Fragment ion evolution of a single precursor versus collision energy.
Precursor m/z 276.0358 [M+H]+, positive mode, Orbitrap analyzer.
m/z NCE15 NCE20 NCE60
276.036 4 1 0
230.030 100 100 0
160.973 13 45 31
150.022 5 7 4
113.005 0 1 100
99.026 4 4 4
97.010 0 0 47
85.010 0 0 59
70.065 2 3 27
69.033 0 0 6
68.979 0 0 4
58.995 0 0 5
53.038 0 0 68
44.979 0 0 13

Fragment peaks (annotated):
230.030 C9H12NO2S2+; 160.973 C5H5O2S2+; 97.010 C5H5S+; 85.010 C4H5S+; 70.065 C4H8N+; 53.038 C4H5+
Provide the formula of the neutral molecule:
C10H13NO4S2
Assigned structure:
Cc1ccc(S(=O)(=O)N2CCCC2C(=O)O)s1
